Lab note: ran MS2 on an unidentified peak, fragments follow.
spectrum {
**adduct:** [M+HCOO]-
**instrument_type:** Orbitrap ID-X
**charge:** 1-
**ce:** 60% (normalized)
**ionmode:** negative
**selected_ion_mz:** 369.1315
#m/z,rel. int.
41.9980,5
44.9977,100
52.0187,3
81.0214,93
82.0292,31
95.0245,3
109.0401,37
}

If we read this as [M+HCOO]-, the neutral should be 369.1315 - 44.9982 = 324.1333 Da.
27 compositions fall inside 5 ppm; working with C16H16N6O2 (-0.5 ppm; RDBE 12).
Going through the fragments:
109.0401 C5H5N2O-, loss of C12H12N4O3
95.0245 C4H3N2O-, loss of C13H14N4O3
41.9980 CNO-, loss of C16H17N5O3; cyanate
Result: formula C16H16N6O2, SMILES Cn1nccc1-c1cncc(CNC(=O)Cn2ncccc2=O)c1
